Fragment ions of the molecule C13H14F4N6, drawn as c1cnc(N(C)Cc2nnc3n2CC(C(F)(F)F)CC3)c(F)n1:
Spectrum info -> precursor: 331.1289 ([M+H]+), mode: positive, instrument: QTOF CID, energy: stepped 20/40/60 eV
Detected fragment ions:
79.0298 56
99.0357 63
103.0357 64
113.0512 57
130.0467 82
140.0623 855
204.0748 999
331.1293 995
